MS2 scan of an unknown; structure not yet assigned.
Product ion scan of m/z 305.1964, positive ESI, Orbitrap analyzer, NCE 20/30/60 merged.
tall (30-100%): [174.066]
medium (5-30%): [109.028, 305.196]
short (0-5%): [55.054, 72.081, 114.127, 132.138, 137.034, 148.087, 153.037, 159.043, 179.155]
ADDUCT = [M+H]+
NEUTRAL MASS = 304.1899
PRECURSOR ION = C16H25N4O2+
FORMULA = C16H24N4O2
RDBE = 7
SMILES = CCCN(CC(C)(C)O)C(=O)Nc1ccn2cc(C)nc2c1
